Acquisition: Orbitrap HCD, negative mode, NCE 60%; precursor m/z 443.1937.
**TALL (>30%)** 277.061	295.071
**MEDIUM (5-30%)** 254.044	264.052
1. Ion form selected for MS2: [M-H]-
2. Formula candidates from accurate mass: C22H28N4O6 (+0.2 ppm), C28H26F2N2O (-0.8 ppm), C21H33ClN2O6 (-3.9 ppm); 78 CHNOPSFCl formulas within 5 ppm
3. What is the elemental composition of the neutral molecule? C22H28N4O6
4. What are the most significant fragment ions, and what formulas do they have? 295.071 C16H11N2O4-; 277.061 C16H9N2O3-
5. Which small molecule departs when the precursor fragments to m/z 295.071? C6H16N2O2
6. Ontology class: Benzenoids > Anthracenes > Anthraquinones
7. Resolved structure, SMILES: O=C1c2c(O)ccc(O)c2C(=O)c2c(NCCNCCO)ccc(NCCNCCO)c21
8. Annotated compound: mitoxantrone
